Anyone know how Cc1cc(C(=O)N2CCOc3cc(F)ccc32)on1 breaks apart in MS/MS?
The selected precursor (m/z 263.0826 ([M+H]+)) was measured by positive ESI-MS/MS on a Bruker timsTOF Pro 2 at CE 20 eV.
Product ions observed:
dominant, over 30%: 263.0832 [C13H12FN2O3+],153.0589 [C8H8FNO+],152.0514 [C8H7FNO+],110.0239 [C5H4NO2+]
intermediate, 5 to 30%: 235.0872 [C12H12FN2O2+],222.0563,194.0615,193.0772 [C10H10FN2O+],180.0458 [C9H7FNO2+],166.0666 [C9H9FNO+],82.0289 [C4H4NO+]
minor, up to 5%: 136.0564 [C8H7FN+]
CCS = 153.1
